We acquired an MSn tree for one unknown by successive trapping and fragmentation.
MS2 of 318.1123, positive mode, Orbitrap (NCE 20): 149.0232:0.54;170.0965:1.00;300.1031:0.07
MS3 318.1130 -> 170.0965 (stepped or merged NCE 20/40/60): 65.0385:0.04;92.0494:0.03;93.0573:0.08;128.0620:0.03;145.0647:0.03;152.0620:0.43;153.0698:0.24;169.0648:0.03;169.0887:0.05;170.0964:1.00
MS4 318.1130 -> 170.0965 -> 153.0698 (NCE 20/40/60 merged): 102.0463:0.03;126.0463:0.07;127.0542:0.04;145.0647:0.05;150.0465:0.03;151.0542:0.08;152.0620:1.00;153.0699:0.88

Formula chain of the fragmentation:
C20H16NO3+ -(C8H4O3)-> C12H12N+ -(H3N)-> C12H9+
Q: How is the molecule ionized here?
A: [M+H]+
Q: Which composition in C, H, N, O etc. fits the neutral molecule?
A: C20H15NO3
Q: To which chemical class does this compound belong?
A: Anilides
Q: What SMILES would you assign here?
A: O=C(O)c1ccccc1C(=O)Nc1ccc(-c2ccccc2)cc1
Q: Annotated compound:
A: Kartogenin
